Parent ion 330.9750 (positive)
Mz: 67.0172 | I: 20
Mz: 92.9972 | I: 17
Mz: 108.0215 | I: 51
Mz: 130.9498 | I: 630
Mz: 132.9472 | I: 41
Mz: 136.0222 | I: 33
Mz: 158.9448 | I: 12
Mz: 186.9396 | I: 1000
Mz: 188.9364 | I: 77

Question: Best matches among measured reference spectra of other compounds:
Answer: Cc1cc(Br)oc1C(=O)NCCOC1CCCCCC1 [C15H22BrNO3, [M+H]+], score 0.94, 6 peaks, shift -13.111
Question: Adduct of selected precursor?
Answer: [M+H]+
Question: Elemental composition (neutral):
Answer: C11H11BrN2O3S
Question: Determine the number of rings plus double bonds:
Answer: 7
Question: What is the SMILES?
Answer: COCc1csc(NC(=O)c2oc(Br)cc2C)n1
Question: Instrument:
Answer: Bruker timsTOF Pro 2
Question: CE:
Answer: 60 eV
Question: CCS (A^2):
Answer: 227.9
